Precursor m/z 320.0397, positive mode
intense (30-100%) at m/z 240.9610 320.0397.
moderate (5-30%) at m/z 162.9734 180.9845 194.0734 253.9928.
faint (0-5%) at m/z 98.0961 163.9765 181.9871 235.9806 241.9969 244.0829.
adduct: [M+H-H2O]+
formula: C14H16BrN3O2
smiles: CN(CC1(O)CCC1)C(=O)c1cc(Br)cc2[nH]cnc12
name: 6-bromo-N-[(1-hydroxycyclobutyl)methyl]-N-methyl-1H-1,3-benzodiazole-4-carboxamide
instrument: Orbitrap ID-X
collision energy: NCE 20%
